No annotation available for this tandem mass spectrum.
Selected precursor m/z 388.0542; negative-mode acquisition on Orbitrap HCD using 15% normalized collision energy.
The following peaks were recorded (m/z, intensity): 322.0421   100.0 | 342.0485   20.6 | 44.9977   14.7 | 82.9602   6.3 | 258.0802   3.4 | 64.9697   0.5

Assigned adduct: [M+HCOO]-. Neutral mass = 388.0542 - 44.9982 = 343.0560 Da.
54 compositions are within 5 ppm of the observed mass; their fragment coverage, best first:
C11H18FNO6S2 +0.1 ppm, 100%
C9H12F3N5O4S -0.6 ppm, 100%
C14H15ClFN3O2S +0.7 ppm, 100%
C10H13F4N5S2 +3.3 ppm, 100%
Product-ion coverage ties C14H15ClFN3O2S with C10H13F4N5S2; formula assigned as C14H15ClFN3O2S (+0.7 ppm, RDBE 8).
Here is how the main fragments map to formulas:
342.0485 C14H14ClFN3O2S-, loss of formic acid from the adduct (CH2O2)
322.0421 C14H13ClN3O2S-, loss of CH3FO2
Each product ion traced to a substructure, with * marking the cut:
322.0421 *c1ccc(Cl)cc1S(=O)(=O)N1CCCC(c2ncc[nH]2)C1
The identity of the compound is O=S(=O)(c1cc(Cl)ccc1F)N1CCCC(c2ncc[nH]2)C1, formula C14H15ClFN3O2S.
